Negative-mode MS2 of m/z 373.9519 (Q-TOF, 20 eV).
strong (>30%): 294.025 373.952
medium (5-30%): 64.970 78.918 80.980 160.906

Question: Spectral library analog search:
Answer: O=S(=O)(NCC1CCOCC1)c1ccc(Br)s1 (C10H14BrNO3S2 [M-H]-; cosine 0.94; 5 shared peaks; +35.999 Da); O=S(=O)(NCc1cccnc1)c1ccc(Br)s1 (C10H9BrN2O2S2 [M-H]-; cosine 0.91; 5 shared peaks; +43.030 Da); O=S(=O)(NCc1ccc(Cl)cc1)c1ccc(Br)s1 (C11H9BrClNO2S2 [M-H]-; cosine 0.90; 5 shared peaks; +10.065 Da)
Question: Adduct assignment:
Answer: [M-H]-
Question: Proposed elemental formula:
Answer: C13H14BrNO3S2
Question: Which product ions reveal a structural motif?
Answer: 78.918 = bromide
Question: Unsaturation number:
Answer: 7
Question: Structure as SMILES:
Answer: COc1ccccc1CCNS(=O)(=O)c1ccc(Br)s1
